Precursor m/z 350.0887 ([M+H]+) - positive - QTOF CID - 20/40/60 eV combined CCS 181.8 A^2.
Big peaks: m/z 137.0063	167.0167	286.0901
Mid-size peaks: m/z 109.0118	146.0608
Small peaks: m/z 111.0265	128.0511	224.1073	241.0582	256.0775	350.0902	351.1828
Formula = C17H19NO3S2
Smiles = c1ccc(NC(=O)c2cc3c(s2)CCOC3)c(C)c1CS(C)=O
